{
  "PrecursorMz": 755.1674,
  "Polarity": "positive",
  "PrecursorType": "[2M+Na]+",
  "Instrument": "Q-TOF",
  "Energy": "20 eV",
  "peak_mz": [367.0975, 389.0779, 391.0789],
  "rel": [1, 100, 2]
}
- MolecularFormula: C16H18N2O6S
- Product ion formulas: 389.0779 C16H18N2NaO6S+
- double_bond_equivalents: 9
